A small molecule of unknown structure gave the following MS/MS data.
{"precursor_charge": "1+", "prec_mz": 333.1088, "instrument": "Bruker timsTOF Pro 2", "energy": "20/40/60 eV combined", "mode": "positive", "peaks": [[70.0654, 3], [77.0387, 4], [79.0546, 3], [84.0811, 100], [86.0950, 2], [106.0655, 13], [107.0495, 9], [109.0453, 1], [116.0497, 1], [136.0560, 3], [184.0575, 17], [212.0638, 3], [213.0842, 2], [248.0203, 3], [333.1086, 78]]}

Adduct [M+H]+ -> M = 333.1088 - 1.0073 = 332.1015 Da
Candidates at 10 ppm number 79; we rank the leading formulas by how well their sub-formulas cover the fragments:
C14H16ClF3N4 -0.1 ppm, 100%
C13H17FN2O7 -1.4 ppm, 100%
C12H12F4N6O +2.0 ppm, 100%
C14H18F2N2O3S +2.7 ppm, 100%
C10H17FN8S2 +4.1 ppm, 100%
In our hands C14H18F2N2O3S and C14H16ClF3N4 covered the product ions equally; we went with C14H18F2N2O3S (+2.7 ppm, RDBE 6).
Working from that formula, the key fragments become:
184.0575 C9H8F2NO+, loss of C5H11NO2S
106.0655 C7H8N+, loss of C7H11F2NO3S
84.0811 C5H10N+, loss of C9H9F2NO3S; tetrahydropyridinium (piperidine type)
77.0387 C6H5+, loss of C8H14F2N2O3S; phenyl
All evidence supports C14H18F2N2O3S with the connectivity Cc1ccc(NC(=O)C(F)F)cc1S(=O)(=O)N1CCCCC1.
